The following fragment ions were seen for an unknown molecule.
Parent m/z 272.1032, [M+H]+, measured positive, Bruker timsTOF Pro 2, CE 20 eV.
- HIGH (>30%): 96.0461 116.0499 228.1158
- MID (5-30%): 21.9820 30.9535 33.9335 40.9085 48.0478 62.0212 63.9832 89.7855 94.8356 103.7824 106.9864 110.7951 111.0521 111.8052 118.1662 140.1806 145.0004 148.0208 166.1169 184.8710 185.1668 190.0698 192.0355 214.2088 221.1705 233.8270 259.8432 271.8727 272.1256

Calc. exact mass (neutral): 271.0957. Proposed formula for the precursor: C14H14N3O3+. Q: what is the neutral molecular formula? C14H13N3O3. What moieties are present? benzene ring. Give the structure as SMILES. c1ccc(-c2noc(=O)n2Cc2cc(C)no2)c(C)c1.
